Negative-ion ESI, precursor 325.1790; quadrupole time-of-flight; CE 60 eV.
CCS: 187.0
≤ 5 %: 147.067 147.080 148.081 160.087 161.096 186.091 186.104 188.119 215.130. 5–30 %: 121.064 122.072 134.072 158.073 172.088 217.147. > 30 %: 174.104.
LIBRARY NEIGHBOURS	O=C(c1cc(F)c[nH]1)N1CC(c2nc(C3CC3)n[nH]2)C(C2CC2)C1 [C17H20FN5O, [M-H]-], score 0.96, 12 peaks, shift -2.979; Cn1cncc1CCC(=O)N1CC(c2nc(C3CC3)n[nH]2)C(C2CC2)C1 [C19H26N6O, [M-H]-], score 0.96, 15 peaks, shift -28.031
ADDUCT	[M-H]-
FORMULA	C17H22N6O
GROUPS	amide, pyrrolidine, imidazole
SMILES	O=C(Cn1ccnc1)N1CC(c2nc(C3CC3)n[nH]2)C(C2CC2)C1
